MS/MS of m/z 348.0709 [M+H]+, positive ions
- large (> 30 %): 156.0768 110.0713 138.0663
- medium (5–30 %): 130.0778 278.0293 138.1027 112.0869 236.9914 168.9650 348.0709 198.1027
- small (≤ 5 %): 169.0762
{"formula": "C16H18BrN3O", "groups": "amide; benzene ring; pyrazole; aryl bromide", "smiles": "CN(C(=O)C1(Cc2ccccc2Br)CC1)c1ccn(C)n1", "instrument": "Orbitrap ID-X", "collision_energy": "NCE 30%"}
